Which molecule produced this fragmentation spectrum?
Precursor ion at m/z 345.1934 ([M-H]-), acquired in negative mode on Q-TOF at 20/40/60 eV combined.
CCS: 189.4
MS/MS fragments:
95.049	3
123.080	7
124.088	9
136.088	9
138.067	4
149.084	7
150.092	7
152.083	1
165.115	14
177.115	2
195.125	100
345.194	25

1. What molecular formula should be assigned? C18H26N4O3
2. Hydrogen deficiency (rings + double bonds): 8
3. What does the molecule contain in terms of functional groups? amide, morpholine, furan
4. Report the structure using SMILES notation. CCCc1n[nH]c(C2CN(C(=O)C(C)c3cc(C)oc3C)CCO2)n1
